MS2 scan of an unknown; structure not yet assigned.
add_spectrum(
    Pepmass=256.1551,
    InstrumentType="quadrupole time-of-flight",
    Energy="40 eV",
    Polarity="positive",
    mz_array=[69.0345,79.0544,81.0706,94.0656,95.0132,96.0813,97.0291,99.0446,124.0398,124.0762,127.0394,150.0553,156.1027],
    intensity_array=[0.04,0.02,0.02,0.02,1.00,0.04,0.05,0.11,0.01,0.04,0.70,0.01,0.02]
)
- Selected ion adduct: [M+H]+
- Elemental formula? C13H21NO4
- Best-matching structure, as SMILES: C(=O)(OC)C1(C(=O)N2CCC(C)C(OC)C2)CC1
- Identify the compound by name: methyl 1-(3-methoxy-4-methylpiperidine-1-carbonyl)cyclopropane-1-carboxylate
